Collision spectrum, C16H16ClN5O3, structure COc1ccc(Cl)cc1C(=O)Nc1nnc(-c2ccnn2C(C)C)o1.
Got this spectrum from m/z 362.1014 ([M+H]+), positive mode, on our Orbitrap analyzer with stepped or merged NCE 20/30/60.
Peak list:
- Intense: 169.005 [C8H6ClO2+]
- Moderate: 125.987 [C6H3ClO+]; 129.010 [C6H6ClO+]; 139.006
- Faint: 95.049; 113.015 [C6H6Cl+]; 171.992; 362.102 [C16H17ClN5O3+]
